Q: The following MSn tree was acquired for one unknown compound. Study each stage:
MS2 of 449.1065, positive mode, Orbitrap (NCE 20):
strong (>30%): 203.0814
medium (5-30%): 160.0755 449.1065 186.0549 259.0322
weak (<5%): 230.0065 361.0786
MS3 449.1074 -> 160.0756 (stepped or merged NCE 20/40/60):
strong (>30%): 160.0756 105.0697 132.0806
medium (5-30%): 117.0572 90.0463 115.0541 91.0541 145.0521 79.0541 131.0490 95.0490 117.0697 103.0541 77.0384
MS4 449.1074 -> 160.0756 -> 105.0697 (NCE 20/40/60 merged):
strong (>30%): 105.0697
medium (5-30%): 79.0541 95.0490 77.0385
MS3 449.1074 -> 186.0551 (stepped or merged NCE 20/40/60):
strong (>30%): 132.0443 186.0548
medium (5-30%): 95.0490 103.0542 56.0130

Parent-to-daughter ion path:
C20H16F3N4O5+ -(C10H6F3N3O4)-> C10H10NO+ -(C2HNO)-> C8H9+
C20H16F3N4O5+ -(C9H8F3N3O3)-> C11H8NO2+
{"adduct": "[M+H]+", "formula": "C20H15F3N4O5", "smiles": "CC1(c2ccc(CNC(=O)c3cc4c(C(F)(F)F)cc(=O)[nH]c4o3)cc2)NC(=O)NC1=O"}
